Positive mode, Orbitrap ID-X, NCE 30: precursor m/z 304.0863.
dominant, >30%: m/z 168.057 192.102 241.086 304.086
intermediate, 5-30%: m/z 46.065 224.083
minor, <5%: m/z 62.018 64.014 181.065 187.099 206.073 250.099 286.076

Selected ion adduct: [M+H]+. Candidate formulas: C7H12F3N5O5 (-0.1 ppm), C9H18FNO7S (+0.7 ppm), C14H19Cl2NO2 (-0.9 ppm), C13H10F5N3 (-1.5 ppm), C21H9N3 (-2.1 ppm); 24 CHNOPSFCl formulas within 5 ppm. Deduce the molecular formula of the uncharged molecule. C14H19Cl2NO2. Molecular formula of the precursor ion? C14H20Cl2NO2+. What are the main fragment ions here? 241.086 C12H16ClNO2+; 192.102 C11H14NO2+; 168.057 C9H11ClN+. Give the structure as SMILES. c1cc(CCCC(=O)O)ccc1N(CCCl)CCCl. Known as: chlorambucil.
